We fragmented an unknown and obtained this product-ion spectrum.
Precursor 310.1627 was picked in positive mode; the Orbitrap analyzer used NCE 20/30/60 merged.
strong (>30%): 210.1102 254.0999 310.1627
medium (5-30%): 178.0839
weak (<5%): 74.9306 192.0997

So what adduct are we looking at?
[M+Na]+
What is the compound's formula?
C14H25NO5
Annotation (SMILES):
COC(=O)C(C)C(O)C1CCCN1C(=O)OC(C)(C)C
Name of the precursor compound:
N-Boc-dolaproine-methyl
